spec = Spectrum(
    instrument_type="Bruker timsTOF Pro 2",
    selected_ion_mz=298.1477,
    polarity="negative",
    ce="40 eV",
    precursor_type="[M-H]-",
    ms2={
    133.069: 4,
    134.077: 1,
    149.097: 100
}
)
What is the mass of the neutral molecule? 299.1555. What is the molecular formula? C15H25NO3S. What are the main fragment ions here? 149.097 C10H13O-. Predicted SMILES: CC(C)(C)c1ccc(OCCNS(=O)(=O)C(C)C)cc1.
